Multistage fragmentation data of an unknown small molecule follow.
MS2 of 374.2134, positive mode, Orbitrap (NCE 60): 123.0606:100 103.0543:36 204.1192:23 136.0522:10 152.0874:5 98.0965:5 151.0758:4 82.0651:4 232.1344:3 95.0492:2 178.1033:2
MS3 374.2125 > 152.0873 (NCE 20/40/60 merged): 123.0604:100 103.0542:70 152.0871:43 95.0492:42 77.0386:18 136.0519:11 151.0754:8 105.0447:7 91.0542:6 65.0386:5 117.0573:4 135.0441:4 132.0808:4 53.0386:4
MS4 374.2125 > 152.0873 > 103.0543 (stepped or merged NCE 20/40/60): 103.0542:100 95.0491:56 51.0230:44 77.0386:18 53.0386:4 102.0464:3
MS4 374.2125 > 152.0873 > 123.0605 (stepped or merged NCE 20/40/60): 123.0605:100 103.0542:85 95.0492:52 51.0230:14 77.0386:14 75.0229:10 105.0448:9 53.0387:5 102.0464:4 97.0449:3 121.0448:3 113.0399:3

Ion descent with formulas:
C22H29FNO3+ -(C13H18O3)-> C9H11FN+ -(CH4FN)-> C8H7+
C22H29FNO3+ -(C13H18O3)-> C9H11FN+ -(CH3N)-> C8H8F+
adduct: [M+H]+
formula: C22H28FNO3
smiles: COc1cccc(C(O)C2CCN(CCc3ccc(F)cc3)CC2)c1OC
name: Volinanserin
